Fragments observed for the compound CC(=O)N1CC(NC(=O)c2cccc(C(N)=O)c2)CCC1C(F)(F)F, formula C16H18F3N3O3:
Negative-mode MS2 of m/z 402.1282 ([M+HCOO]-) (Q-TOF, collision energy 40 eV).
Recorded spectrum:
- tall [>30%]: 244.109 [C13H14N3O2-]	314.112 [C14H15F3N3O2-]	356.122 [C16H17F3N3O3-]
- medium [5-30%]: 120.045 [C7H6NO-]	163.051 [C8H7N2O2-]	254.093 [C14H12N3O2-]	274.099 [C14H13FN3O2-]	294.106 [C14H14F2N3O2-]	296.104 [C16H14N3O3-]	316.110 [C16H15FN3O3-]	336.116 [C16H16F2N3O3-]
- short [<5%]: 150.056 [C8H8NO2-]	189.067 [C10H9N2O2-]	201.103 [C12H13N2O-]	271.106 [C13H14F3N2O-]	277.079	313.117 [C15H16F3N2O2-]
